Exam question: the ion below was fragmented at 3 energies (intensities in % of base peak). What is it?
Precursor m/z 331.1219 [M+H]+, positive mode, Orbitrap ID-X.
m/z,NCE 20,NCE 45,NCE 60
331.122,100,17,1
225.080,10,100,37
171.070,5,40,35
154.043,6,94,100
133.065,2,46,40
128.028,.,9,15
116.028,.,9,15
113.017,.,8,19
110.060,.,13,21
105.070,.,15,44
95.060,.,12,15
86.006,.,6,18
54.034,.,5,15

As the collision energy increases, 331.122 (C16H19N4O2S+) gives way to 154.043 (C6H8N3S+) as the dominant ion.
Question: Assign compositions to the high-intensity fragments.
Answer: 225.080 C9H13N4OS+, 171.070 C6H11N4S+, 154.043 C6H8N3S+, 133.065 C9H9O+, 128.028 C4H6N3S+, 116.028 C3H6N3S+, 113.017 C4H5N2S+, 110.060 C6H8NO+
Question: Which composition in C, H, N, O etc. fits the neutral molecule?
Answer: C16H18N4O2S
Question: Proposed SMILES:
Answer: Cc1nnc(N2CC(NC(=O)C3CCc4ccccc4O3)C2)s1
